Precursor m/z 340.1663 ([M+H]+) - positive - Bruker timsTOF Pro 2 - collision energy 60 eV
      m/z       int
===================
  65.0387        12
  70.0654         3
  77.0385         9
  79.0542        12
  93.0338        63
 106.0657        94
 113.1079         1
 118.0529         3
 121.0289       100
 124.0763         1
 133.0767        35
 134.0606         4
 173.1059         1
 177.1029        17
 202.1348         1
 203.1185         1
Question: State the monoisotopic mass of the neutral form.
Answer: 339.1583
Question: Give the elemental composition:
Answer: C19H21N3O3
Question: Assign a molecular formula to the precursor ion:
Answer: C19H22N3O3+
Question: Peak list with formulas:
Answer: 121.0289 C7H5O2+; 106.0657 C7H8N+; 93.0338 C6H5O+
Question: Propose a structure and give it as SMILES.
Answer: CCc1ccnc(C(=O)N2CCN(C(=O)c3ccc(O)cc3)CC2)c1
